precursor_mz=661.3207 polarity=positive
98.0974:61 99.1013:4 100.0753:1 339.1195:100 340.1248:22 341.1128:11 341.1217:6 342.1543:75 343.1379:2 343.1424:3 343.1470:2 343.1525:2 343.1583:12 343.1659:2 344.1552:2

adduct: [2M+H]+
formula: C18H22N2O4
fragments: 98.0974 C6H12N+
smiles: O=C(Cc1ccoc1)NCC1CCCN(C(=O)Cc2ccoc2)C1
instrument: Bruker timsTOF Pro 2
collision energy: 40 eV
ccs: 252.8
